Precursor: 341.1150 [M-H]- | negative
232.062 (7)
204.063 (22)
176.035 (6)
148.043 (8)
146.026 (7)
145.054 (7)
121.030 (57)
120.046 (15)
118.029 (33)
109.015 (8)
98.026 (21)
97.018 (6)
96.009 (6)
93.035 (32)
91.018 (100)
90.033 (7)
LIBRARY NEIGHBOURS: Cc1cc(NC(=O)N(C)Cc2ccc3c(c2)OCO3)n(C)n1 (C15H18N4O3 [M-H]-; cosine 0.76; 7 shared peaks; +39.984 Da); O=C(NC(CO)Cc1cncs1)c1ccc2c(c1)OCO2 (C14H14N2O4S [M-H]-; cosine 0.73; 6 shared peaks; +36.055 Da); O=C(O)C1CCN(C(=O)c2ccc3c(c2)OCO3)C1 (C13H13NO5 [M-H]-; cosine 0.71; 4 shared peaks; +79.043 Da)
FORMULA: C18H18N2O5
PRECURSOR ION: C18H17N2O5-
SMILES: O=C(NCc1ccc2c(c1)OCO2)C1CC(=O)N(Cc2ccco2)C1
NAME: N-[(1,3-dioxaindan-5-yl)methyl]-1-[(furan-2-yl)methyl]-5-oxopyrrolidine-3-carboxamide
INSTRUMENT: Bruker timsTOF Pro 2
COLLISION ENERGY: 60 eV
CCS: 186.2
